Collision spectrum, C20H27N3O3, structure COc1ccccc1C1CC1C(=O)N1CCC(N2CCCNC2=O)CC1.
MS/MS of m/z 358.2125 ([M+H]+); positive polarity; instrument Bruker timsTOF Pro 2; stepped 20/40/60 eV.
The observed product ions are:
strong (>30%): 160.0531 [C8H6N3O+] 175.0766 [C11H11O2+] 184.1458 [C9H18N3O+] 358.2131 [C20H28N3O3+]
medium (5-30%): 91.0550 [C7H7+] 115.0552 [C9H7+] 131.0505 [C9H7O+] 147.0817 [C10H11O+]
